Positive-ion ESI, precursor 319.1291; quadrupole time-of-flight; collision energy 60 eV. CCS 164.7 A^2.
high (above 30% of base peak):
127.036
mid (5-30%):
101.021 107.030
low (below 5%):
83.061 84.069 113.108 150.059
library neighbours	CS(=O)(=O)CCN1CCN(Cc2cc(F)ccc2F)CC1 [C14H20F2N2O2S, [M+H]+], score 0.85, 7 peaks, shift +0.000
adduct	[M+H]+
neutral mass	318.1214
formula	C14H20F2N2O2S
precursor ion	C14H21F2N2O2S+
fragments	127.036 C7H5F2+; 84.069 C4H8N2+
smiles	CS(=O)(=O)CCN1CCN(Cc2ccc(F)cc2F)CC1
name	1-[(2,4-difluorophenyl)methyl]-4-(2-methanesulfonylethyl)piperazine
